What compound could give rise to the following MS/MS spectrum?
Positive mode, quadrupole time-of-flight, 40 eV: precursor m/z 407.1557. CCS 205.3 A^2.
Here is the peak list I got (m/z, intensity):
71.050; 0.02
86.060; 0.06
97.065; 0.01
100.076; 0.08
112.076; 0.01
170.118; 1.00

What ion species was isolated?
[M+H]+
Formula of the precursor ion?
C19H24FN4O3S+
For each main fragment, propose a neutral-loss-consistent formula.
170.118 C9H16NO2+; 100.076 C5H10NO+; 86.060 C4H8NO+
Any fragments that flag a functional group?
100.076 = methylene-morpholinium
Anyone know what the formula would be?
C19H23FN4O3S
Present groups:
amide, tertiary amine, benzene ring, morpholine, aryl fluoride
Exam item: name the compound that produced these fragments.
5-({1,8-dioxa-4-azaspiro[5.5]undecan-4-yl}methyl)-N-[(4-fluorophenyl)methyl]-1,3,4-thiadiazole-2-carboxamide
Which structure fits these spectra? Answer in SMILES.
O=C(NCc1ccc(F)cc1)c1nnc(CN2CCOC3(CCCOC3)C2)s1
